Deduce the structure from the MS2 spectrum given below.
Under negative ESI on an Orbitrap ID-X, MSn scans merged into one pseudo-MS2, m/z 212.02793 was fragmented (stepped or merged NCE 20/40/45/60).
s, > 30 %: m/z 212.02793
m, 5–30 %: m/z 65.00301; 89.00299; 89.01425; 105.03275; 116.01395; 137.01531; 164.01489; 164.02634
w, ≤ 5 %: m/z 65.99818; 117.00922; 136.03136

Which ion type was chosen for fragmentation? [M-H]-
What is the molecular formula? C8H5F2N3O2
Can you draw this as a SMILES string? O=C(O)c1cnc2ccnn2c1C(F)F
Name: 7-(difluoromethyl)pyrazolo[1,5-a]pyrimidine-6-carboxylic acid
